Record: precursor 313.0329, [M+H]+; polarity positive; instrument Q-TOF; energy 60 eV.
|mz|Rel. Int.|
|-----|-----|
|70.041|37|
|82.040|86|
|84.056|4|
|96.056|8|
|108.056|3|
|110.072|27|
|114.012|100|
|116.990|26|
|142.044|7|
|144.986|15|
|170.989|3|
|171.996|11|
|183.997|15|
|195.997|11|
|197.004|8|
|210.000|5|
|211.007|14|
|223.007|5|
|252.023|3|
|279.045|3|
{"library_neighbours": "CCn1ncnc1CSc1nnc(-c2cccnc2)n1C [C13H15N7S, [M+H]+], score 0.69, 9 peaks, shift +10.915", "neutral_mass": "312.0248", "candidate_formulas": "C7H7F3N6O3S (+1.2 ppm), C12H16Cl2FO2P (+2.3 ppm), C12H10ClFN4OS (+2.7 ppm), C14H11Cl2FN2O (+7.6 ppm); 89 CHNOPSFCl formulas within 10 ppm", "formula": "C12H10ClFN4OS", "fragments": "114.012 C3H4N3S+, 110.072 C5H8N3+, 96.056 C4H6N3+, 82.040 C3H4N3+, 70.041 C2H4N3+", "smiles": "CCn1ncnc1CSc1nc2cc(F)cc(Cl)c2o1"}
